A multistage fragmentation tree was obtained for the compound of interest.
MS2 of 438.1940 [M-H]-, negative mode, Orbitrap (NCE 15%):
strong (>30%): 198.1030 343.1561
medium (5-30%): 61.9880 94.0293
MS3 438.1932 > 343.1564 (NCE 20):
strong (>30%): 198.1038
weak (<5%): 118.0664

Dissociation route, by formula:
C26H24N5O2- -(C5H5NO)-> C21H19N4O-
FORMULA: C26H25N5O2
SMILES: O=C(Nc1cc(C2CC2)nn1-c1ccccc1)NC(Cn1ccccc1=O)c1ccccc1
